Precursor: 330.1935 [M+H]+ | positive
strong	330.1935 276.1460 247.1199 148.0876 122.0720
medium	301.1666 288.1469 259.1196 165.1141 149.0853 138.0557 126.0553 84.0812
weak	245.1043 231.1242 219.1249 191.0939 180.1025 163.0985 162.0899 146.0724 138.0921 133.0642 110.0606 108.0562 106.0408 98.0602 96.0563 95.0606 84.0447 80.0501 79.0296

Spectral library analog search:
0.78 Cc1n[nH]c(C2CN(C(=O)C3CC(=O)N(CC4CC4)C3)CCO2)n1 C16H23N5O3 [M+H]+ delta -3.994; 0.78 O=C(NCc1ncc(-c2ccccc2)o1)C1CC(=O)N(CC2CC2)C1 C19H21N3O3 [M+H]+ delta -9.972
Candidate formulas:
C16H28ClN3O2 (-2.4 ppm), C17H23N5O2 (+3.2 ppm), C22H23N3 (-9.0 ppm); 25 CHNOPSFCl formulas within 10 ppm
What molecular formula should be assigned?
C17H23N5O2
Molecular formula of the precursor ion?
C17H24N5O2+
Major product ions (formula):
301.1666 C16H21N4O2+, 276.1460 C13H18N5O2+, 259.1196 C13H15N4O2+, 247.1199 C12H15N4O2+, 165.1141 C8H13N4+, 148.0876 C8H10N3+, 122.0720 C6H8N3+, 84.0812 C5H10N+
The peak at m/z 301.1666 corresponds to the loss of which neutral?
CH3N
Compound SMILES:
C(=O)(C1CC(=O)N(CC2CC2)C1)N1CCN(c2ncccn2)CC1
MS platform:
Bruker timsTOF Pro 2
Collision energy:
stepped 20/40/60 eV
CCS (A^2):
170.9
